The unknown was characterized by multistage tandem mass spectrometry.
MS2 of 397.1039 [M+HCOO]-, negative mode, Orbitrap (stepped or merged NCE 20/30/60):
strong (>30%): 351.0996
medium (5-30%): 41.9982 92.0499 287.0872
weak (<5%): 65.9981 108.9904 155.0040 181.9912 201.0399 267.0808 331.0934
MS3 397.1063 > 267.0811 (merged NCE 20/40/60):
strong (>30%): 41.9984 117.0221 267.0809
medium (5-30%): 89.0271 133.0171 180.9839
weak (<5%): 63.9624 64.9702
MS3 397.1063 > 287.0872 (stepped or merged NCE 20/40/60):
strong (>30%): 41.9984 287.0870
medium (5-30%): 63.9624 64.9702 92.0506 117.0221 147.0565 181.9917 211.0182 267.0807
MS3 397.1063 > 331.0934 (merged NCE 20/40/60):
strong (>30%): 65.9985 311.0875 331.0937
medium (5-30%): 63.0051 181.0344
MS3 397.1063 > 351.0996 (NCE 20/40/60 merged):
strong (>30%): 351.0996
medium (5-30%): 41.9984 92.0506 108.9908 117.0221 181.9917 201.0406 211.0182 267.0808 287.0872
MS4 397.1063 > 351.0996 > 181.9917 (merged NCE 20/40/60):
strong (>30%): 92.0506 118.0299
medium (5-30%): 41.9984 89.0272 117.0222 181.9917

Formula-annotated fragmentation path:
C15H20F3N2O5S- -(C3H5F3O2)-> C12H15N2O3S-
C15H20F3N2O5S- -(C3H4F2O2)-> C12H16FN2O3S-
C15H20F3N2O5S- -(CH3FO2)-> C14H17F2N2O3S-
C15H20F3N2O5S- -(CH2O2)-> C14H18F3N2O3S- -(C7H14F3N)-> C7H4NO3S-
Q: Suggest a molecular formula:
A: C14H19F3N2O3S
Q: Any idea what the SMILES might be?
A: S(=O)(=O)(c1ccc(NC(=O)CC(F)(F)F)cc1)N(C)CCCC
